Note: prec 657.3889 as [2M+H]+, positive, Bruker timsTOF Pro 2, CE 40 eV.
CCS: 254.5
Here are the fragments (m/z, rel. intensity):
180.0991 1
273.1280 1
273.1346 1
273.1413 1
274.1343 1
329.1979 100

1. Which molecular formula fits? C18H24N4O2
2. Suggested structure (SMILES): Cc1nnc2n1CCN(C(=O)COc1ccccc1C(C)(C)C)C2
